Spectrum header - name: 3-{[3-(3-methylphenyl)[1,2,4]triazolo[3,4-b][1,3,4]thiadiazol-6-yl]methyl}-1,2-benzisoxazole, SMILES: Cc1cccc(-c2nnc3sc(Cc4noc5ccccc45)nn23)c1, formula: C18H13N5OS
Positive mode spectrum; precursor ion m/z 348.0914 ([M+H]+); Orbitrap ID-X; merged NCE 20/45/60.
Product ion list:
104.050:4, 118.065:30, 132.045:6, 135.027:17, 191.051:5, 203.052:35, 230.062:27, 348.091:100
